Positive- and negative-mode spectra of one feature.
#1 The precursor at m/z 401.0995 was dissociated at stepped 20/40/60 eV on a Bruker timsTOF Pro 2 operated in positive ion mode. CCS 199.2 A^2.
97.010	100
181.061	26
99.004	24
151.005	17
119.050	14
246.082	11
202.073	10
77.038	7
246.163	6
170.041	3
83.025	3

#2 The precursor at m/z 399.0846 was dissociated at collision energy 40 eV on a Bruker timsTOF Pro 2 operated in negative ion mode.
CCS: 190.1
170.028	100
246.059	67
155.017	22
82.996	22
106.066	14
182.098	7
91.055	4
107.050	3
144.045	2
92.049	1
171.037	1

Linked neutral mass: 400.0922 from 401.0995 as [M+H]+, 400.0919 from 399.0846 as [M-H]-
Question: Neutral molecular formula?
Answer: C20H20N2O3S2
Question: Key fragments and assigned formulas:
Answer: from the [M+H]+ precursor, 246.082 C13H14N2OS+; 119.050 C8H7O+; 97.010 C5H5S+; 77.038 C6H5+
Question: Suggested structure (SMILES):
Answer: Cc1ccc(S(=O)(=O)N(CC(=O)NCc2cccs2)c2ccccc2)cc1
